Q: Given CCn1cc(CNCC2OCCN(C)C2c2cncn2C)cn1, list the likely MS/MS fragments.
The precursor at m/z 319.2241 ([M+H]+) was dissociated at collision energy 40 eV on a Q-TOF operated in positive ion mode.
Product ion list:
81.0447 (17) <C4H5N2+>,
83.0605 (29) <C4H7N2+>,
84.0808 (3) <C5H10N+>,
100.0767 (18) <C5H10NO+>,
109.0767 (100) <C6H9N2+>,
112.0764 (26) <C6H10NO+>,
125.0719 (13) <C6H9N2O+>,
138.1030 (45) <C7H12N3+>
Ion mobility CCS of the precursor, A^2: 169.8
